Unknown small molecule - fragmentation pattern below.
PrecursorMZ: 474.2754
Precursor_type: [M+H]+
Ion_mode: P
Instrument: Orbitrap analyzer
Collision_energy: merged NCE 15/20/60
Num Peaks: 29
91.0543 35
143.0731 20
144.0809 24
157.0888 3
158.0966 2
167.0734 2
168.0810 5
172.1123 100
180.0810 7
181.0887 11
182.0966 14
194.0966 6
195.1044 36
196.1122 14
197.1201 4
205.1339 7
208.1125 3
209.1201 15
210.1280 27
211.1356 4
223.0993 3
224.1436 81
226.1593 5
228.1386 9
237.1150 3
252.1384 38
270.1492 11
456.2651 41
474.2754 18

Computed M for [M+H]+: 474.2754 - 1.0073 = 473.2681
For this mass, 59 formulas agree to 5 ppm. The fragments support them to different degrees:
C29H35N3O3 +0.6 ppm, 100%
C22H35N9OS -0.9 ppm, 100%
C26H36FN3O4 -1.8 ppm, 100%
Rather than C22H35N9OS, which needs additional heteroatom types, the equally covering C29H35N3O3 is selected (+0.6 ppm, RDBE 14).
Assigned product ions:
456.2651 C29H34N3O2+, loss of water (H2O)
252.1384 C17H18NO+, loss of C12H18N2O2
224.1436 C16H18N+, loss of C13H18N2O3
210.1280 C15H16N+, loss of C14H20N2O3
195.1044 C14H13N+, loss of C15H23N2O3
172.1123 C12H14N+, loss of C17H22N2O3
144.0809 C10H10N+, loss of C19H26N2O3
143.0731 C10H9N+, loss of C19H27N2O3
91.0543 C7H7+, loss of C22H29N3O3; benzyl/tropylium
Substructures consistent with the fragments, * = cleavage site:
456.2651 *CCc1c(C(*)(CC)CC(=O)NCC2CC(=O)N(Cc3ccccc3)C2)[nH]c2c(CC)cccc12
172.1123 *CCc1c(*)[nH]c2c(CC)cccc12
144.0809 *c1[nH]c2c(CC)cccc2c1*
143.0731 *c1[nH]c2c(CC)cccc2c1*
Taken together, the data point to c12c([nH]c3c(CC)cccc13)C(CC)(CC(=O)NCC1CC(=O)N(Cc3ccccc3)C1)OCC2 (C29H35N3O3).
